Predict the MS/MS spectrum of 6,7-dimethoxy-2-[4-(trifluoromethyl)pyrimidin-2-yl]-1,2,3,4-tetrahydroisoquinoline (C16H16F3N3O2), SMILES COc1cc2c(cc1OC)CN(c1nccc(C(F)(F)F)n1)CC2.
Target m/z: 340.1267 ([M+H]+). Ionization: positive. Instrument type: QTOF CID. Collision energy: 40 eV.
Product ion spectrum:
165.0916 100
150.0679 61
176.0433 27
162.0679 25
293.0772 18
105.0704 18
134.0722 14
146.0730 13
133.0652 11
177.0918 10
294.0833 10
135.0804 9
Ion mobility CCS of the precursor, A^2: 179.6
